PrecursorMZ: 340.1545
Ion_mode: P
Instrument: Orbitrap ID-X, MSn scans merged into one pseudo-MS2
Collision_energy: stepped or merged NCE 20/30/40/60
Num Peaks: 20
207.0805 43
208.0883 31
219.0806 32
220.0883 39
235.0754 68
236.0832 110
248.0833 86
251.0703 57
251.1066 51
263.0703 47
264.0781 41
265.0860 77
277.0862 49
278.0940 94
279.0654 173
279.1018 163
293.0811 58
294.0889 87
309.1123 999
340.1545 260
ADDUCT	[M+H]+
CANDIDATE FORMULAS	C20H21NO4 (+0.5 ppm), C12H22F5NO4 (+1.0 ppm), C14H27Cl2N3O2 (-2.4 ppm), C17H22FNO5 (-2.9 ppm); 23 CHNOPSFCl formulas within 5 ppm
FORMULA	C20H21NO4
PRECURSOR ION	C20H22NO4+
FRAGMENTS	309.1123 C19H17O4+, 279.1018 C18H15O3+, 279.0654 C17H11O4+
SMILES	COc1ccc2c(c1OC)CC1c3c(cc4c(c3-2)OCO4)CCN1C
NAME	Crebanine
REPORTED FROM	Stephania venosa, Stephania bancroftii, Stephania cephalantha and 6 more
